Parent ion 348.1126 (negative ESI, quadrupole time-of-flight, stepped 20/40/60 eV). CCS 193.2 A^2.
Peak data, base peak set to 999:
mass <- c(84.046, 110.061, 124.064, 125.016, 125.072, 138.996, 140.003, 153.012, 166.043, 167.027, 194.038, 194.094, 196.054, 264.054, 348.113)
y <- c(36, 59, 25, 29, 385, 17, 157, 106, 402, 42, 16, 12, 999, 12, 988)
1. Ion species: [M-H]-
2. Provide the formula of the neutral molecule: C17H20ClN3O3
3. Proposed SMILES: CC(C)c1cc(NC(=O)N2CCOC(c3cccc(Cl)c3)C2)no1
